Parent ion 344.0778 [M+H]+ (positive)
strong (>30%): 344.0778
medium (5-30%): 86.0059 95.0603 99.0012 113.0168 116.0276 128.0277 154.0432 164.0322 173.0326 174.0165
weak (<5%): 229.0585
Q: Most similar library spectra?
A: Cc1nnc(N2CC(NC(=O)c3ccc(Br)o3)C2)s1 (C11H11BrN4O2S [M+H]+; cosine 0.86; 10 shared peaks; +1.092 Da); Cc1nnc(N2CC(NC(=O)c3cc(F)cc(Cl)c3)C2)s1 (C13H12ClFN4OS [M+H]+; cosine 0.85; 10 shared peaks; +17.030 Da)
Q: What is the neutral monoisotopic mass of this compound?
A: 343.0715
Q: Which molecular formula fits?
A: C13H12F3N5OS
Q: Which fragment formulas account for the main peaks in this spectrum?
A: 174.0165 C7H3F3NO+, 173.0326 C7H4F3N2+, 154.0432 C6H8N3S+, 116.0276 C3H6N3S+, 113.0168 C4H5N2S+
Q: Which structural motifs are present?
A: amide; pyridine; trifluoromethyl
Q: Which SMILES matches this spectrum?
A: Cc1nnc(N2CC(NC(=O)c3ccc(C(F)(F)F)nc3)C2)s1
Q: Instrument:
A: Orbitrap ID-X
Q: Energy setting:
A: NCE 20/45/60 merged
